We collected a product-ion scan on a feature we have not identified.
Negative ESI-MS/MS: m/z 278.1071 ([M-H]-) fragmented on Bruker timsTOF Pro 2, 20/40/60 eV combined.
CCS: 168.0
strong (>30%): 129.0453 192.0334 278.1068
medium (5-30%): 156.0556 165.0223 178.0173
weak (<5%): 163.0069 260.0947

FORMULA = C14H18ClN3O
SMILES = c1cc2cc(Cl)cnc2nc1NCC(C)(O)C(C)C
